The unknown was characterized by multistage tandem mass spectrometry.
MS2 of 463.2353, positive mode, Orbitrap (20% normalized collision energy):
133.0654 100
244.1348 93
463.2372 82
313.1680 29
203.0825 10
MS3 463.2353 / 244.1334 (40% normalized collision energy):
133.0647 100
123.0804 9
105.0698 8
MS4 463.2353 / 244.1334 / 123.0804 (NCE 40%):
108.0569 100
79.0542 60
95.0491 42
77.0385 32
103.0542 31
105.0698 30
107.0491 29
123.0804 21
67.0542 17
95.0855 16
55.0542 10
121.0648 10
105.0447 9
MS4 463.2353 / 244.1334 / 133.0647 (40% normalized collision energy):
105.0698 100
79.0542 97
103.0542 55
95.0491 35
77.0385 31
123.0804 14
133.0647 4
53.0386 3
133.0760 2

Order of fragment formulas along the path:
C26H31N4O4+, minus C11H13N3O2 gives C15H18NO2+, minus C6H9NO gives C9H9O+
Which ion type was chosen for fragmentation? [M+H]+. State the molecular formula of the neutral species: C26H30N4O4. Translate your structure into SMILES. Cc1cc(C)cc(C(=O)N2CCCC(C(=O)NCc3cccc(C4(C)NC(=O)NC4=O)c3)C2)c1.
